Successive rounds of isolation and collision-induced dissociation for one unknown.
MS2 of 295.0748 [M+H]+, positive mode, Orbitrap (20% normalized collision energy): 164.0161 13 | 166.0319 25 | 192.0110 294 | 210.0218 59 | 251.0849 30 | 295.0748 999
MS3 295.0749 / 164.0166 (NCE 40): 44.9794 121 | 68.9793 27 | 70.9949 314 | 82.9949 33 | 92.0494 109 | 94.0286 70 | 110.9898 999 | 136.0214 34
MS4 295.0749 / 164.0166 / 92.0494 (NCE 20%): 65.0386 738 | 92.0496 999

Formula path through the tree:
C13H15N2O4S+, minus C5H9NO3 gives C8H6NOS+
- Give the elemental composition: C13H14N2O4S
- Best-matching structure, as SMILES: Cc1sc(-c2ccco2)nc1C(=O)N(C)C(C)C(=O)O
